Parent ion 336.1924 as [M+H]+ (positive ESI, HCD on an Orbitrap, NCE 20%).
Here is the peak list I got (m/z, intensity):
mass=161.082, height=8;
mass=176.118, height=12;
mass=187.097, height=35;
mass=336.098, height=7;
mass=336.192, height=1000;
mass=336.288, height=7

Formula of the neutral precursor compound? C18H21N7. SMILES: c1(N2CCN(c3cc(C4CC4)nc(C)n3)CC2)nccn2nccc12.
